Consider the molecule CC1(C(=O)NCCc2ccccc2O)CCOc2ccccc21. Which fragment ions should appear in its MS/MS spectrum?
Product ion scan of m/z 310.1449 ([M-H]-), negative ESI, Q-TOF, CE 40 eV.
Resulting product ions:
strong (>30%): 119.050 [C8H7O-] 136.077 [C8H10NO-]
medium (5-30%): 107.050 [C7H7O-] 147.081 [C10H11O-]
weak (<5%): 106.042 [C7H6O-] 132.058 [C9H8O-] 190.088 [C11H12NO2-]
